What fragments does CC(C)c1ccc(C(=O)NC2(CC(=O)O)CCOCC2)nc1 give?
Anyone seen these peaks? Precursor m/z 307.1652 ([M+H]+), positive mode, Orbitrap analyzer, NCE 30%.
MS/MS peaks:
# Strong
165.1023	166.0862
# Medium
71.0491	113.0596	125.0596	138.0913	147.0917	247.1443
# Weak
79.0542	83.0491	97.0648	177.1024	229.1338
